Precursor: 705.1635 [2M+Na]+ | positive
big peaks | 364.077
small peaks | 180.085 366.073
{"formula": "C14H19N3O3S2", "precursor_ion": "C28H38N6NaO6S4+", "instrument": "Bruker timsTOF Pro 2", "collision_energy": "40 eV", "ccs": "246.1"}
